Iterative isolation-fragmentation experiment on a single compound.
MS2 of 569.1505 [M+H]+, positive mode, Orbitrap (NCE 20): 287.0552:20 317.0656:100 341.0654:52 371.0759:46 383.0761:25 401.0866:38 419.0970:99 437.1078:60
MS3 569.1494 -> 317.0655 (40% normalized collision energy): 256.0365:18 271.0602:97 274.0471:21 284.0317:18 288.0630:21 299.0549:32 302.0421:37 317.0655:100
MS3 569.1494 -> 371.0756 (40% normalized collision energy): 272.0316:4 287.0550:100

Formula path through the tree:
C25H29O15+ -(C9H16O8)-> C16H13O7+
C25H29O15+ -(C6H14O7)-> C19H15O8+
formula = C25H28O15
class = Organoheterocyclic compounds / Benzopyrans
smiles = COc1cc2c(=O)c3c(O)c(C4OC(CO)C(O)C(O)C4OC4OCC(O)(CO)C4O)c(O)cc3oc2cc1O
name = Polygalaxanthone XI
reported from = Polygala tenuifolia
